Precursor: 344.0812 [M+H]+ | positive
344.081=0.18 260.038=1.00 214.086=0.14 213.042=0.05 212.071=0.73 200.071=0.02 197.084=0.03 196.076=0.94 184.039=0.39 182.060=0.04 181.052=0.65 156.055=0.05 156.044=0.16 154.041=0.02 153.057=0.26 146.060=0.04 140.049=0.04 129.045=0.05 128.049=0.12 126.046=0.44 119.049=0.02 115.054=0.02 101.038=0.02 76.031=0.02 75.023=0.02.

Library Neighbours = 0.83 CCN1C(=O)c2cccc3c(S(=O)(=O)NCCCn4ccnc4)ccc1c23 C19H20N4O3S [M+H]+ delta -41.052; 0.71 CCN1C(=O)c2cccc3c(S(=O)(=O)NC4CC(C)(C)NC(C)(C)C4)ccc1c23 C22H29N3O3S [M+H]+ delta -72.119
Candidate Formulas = C15H13N5O3S (0.0 ppm), C11H18FNO8S (+0.6 ppm), C8H16F3NO10 (+3.8 ppm); 47 CHNOPSFCl formulas within 5 ppm
Formula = C15H13N5O3S
Fragments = 260.038 C13H10NO3S+; 196.076 C13H10NO+; 181.052 C12H7NO+
Groups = lactam; sulfonamide; benzene ring
Name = 1-ethyl-2-oxo-N-(1H-1,2,4-triazol-3-yl)-1,2-dihydrobenzo[cd]indole-6-sulfonamide
Smiles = CCN1C(=O)c2cccc3c(S(=O)(=O)Nc4ncn[nH]4)ccc1c23
Instrument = Orbitrap ID-X, MSn scans merged into one pseudo-MS2
Collision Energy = NCE 15/20/40/60 merged
